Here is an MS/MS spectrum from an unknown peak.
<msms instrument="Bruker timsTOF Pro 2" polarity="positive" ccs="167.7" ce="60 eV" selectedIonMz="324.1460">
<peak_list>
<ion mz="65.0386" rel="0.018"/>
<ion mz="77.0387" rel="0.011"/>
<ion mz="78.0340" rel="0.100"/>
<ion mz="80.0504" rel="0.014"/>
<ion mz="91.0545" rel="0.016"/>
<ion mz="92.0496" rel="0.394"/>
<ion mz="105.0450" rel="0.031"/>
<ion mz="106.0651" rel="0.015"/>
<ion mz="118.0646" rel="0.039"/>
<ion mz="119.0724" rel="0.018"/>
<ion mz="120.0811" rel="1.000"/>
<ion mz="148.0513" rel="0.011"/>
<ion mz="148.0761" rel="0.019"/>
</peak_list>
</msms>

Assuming [M+H]+, what neutral mass results? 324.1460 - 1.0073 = 323.1387 Da.
Note: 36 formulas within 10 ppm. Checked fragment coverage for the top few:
C12H20F3N5S -1.3 ppm, 100%
C17H17N5O2 +1.5 ppm, 100%
C12H18ClN9 +4.2 ppm, 100%
C15H16F3N5 +9.1 ppm, 100%
C12H15F2N9 -9.7 ppm, 100%
Although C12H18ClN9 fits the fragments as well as C17H17N5O2 does, the formula is C17H17N5O2 (+1.5 ppm, RDBE 12).
Given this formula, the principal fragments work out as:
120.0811 C8H10N+, loss of C9H8N4O2
118.0646 C8H8N+, loss of C9H10N4O2
92.0496 C6H6N+, loss of C11H12N4O2
78.0340 C5H4N+, loss of C12H14N4O2
Fragmentation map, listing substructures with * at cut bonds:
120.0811 *CCCc1ccccn1
118.0646 *CCCc1ccccn1
92.0496 *Cc1ccccn1
The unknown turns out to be 4-(pyridin-2-yl)-N-{[3-(pyridin-2-yl)-1,2,4-oxadiazol-5-yl]methyl}butanamide; its formula is C17H17N5O2 and its SMILES is c1(CCCC(=O)NCc2nc(-c3ccccn3)no2)ccccn1.
